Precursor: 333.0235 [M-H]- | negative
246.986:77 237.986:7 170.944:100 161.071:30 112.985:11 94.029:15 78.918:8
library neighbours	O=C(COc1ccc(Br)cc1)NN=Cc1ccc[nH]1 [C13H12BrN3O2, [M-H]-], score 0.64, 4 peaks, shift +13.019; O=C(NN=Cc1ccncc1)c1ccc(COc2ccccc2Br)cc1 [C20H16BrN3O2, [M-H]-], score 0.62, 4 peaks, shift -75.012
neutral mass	334.0317
formula	C15H15BrN2O2
precursor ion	C15H14BrN2O2-
fragments	170.944 C6H4BrO-; 161.071 C9H9N2O-; 78.918 Br-
smiles	CC(C)(Oc1ccc(Br)cc1)C(=O)Nc1cccnc1
name	2-(4-bromophenoxy)-2-methyl-N-(3-pyridinyl)propanamide
instrument	Orbitrap ID-X
collision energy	NCE 30%
